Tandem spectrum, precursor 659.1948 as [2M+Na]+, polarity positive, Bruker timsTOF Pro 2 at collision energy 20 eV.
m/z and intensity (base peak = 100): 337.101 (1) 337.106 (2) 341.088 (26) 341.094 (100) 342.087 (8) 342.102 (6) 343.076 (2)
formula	C16H18N2O3S
rdbe	9
